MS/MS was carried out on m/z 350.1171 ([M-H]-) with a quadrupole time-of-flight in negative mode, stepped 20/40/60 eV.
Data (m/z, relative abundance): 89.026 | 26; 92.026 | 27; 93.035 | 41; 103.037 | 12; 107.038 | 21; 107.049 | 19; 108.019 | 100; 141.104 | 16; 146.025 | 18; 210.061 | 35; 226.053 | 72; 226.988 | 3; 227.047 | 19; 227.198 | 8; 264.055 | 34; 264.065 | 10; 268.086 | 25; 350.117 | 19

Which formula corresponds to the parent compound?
C16H21N3O4S
Structure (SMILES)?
CC(C)c1nnc(COc2ccccc2S(=O)(=O)NCC2CC2)o1
Can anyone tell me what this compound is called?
N-(cyclopropylmethyl)-2-{[5-(propan-2-yl)-1,3,4-oxadiazol-2-yl]methoxy}benzene-1-sulfonamide
